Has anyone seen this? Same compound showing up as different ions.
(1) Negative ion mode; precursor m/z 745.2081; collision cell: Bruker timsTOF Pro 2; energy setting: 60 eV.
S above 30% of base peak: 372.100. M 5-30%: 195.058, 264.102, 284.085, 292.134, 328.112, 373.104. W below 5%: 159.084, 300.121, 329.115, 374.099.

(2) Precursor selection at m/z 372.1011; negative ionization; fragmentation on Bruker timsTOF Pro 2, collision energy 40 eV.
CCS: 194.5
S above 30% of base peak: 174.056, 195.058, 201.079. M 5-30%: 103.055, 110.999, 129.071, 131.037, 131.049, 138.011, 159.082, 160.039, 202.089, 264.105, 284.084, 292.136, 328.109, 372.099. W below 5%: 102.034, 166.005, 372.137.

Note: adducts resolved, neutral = 373.1077 from 745.2081 as [2M-H]-, 373.1084 from 372.1011 as [M-H]-.
Question: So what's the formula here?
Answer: C20H20ClNO4
Question: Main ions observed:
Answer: from the [M-H]- precursor, 292.136 C19H18NO2-, 201.079 C12H11NO2-, 195.058 C11H12ClO-, 174.056 C10H8NO2-, 159.082 C11H11O-
Question: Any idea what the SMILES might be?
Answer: O=C(O)c1ccc(CNC(=O)C2(c3ccccc3Cl)CCOCC2)cc1
